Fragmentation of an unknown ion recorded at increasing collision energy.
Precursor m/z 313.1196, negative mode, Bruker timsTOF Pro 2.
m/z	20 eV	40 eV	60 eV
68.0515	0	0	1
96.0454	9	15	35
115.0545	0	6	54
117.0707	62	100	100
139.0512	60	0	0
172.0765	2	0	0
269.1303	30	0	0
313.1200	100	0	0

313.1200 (C17H17N2O4-) rules the low-energy spectrum, and 117.0707 (C9H9-) rules the high-energy one.
1. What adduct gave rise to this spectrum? [M-H]-
2. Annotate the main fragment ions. 269.1303 C16H17N2O2-, 139.0512 C6H7N2O2-, 117.0707 C9H9-, 115.0545 C9H7-, 96.0454 C5H6NO-
3. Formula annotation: C17H18N2O4
4. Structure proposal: Cc1nc(C)c(C(=O)N2CC(C(=O)O)C(c3ccccc3)C2)o1
